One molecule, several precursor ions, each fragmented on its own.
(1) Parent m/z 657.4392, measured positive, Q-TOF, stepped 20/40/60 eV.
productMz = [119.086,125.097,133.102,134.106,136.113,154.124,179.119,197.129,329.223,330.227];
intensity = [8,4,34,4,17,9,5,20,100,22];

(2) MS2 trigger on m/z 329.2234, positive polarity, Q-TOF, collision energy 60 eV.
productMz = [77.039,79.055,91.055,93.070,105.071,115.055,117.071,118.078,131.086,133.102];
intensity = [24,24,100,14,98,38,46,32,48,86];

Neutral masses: 328.2160 from 657.4392 as [2M+H]+, 328.2161 from 329.2234 as [M+H]+.
Question: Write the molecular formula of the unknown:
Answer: C20H28N2O2
Question: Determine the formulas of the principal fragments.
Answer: from the [M+H]+ precursor, 133.102 C10H13+, 131.086 C10H11+, 117.071 C9H9+, 105.071 C8H9+, 91.055 C7H7+
Question: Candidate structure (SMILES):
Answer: Cc1cccc(C(C)NC(=O)NCC23CC2COC32CCC2)c1C
